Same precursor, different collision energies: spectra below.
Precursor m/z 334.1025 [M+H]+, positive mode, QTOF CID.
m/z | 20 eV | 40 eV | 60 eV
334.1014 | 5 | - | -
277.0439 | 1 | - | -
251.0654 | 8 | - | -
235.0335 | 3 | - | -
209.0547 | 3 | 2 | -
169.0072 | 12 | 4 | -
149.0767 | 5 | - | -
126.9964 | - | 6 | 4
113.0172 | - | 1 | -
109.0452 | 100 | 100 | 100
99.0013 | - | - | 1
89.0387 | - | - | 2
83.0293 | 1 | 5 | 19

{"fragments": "169.0072 C6H5N2O2S+, 109.0452 C7H6F+", "formula": "C16H16FN3O2S", "name": "N-cyclopropyl-2-acetamido-N-[(4-fluorophenyl)methyl]-1,3-thiazole-4-carboxamide", "smiles": "CC(=O)Nc1nc(C(=O)N(Cc2ccc(F)cc2)C2CC2)cs1"}
